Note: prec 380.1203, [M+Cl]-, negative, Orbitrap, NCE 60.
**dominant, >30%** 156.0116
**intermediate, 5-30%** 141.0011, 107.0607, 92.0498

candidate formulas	C18H23N3O2S (-0.6 ppm), C12H22F3N3O5 (-0.7 ppm), C16H25FNO4P (+1.1 ppm), C13H24ClN7S (+1.9 ppm), C11H20FN9OS (+3.9 ppm); 27 CHNOPSFCl formulas within 5 ppm
formula	C18H23N3O2S
rdbe	9
smiles	Cc1cc(N2CCC(CNS(=O)(=O)c3ccccc3)CC2)ccn1
